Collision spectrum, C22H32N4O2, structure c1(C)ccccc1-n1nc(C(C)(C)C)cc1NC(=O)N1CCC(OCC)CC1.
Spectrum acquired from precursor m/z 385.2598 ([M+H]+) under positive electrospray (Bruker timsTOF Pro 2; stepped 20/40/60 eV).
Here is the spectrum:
{84.081, 2}
{130.124, 4}
{200.083, 21}
{226.098, 3}
{240.114, 6}
{241.120, 5}
{256.145, 100}
{385.261, 46}
CCS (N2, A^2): 204.9
